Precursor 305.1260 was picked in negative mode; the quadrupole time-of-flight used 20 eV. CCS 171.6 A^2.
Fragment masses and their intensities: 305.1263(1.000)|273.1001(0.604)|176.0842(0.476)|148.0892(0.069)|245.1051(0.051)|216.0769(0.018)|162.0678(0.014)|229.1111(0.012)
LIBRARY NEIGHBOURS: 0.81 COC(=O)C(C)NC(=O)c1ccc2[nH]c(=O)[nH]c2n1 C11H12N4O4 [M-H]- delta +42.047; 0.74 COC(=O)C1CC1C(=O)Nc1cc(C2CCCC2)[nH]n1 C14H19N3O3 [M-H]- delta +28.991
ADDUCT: [M-H]-
CANDIDATE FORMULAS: C9H21F3N4O2S (-1.5 ppm), C14H18N4O4 (+1.5 ppm), C10H22F3N2O3P (+4.1 ppm), C12H17F3N4O2 (+9.5 ppm); 28 CHNOPSFCl formulas within 10 ppm
FORMULA: C14H18N4O4
NEUTRAL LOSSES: CH4O (methanol) to 273.1001
SMILES: c1c(=O)[nH]n2c(C)c(CC(=O)NC(C)C(=O)OC)c(C)nc12
